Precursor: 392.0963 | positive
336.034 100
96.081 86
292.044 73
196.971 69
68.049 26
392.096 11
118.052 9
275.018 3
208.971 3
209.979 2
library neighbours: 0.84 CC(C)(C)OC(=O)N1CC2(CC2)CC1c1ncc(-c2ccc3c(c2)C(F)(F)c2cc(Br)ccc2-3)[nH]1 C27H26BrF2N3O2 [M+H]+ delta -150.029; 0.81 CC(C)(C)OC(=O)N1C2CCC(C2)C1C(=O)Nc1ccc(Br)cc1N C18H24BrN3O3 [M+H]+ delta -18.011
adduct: [M+H]+
neutral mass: 391.0895
formula: C18H22BrN3O2
smiles: CC(C)(C)OC(=O)N1C2CCC(C2)C1c1nc2ccc(Br)cc2[nH]1
instrument: Orbitrap ID-X, MSn scans merged into one pseudo-MS2
collision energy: NCE 15/20/40/60 merged
